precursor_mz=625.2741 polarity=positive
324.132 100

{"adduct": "[2M+Na]+", "formula": "C16H19N3O3", "fragments": "324.132 C16H19N3NaO3+", "rdbe": "9", "instrument": "Bruker timsTOF Pro 2", "collision_energy": "20/40/60 eV combined", "ccs": "270.1"}
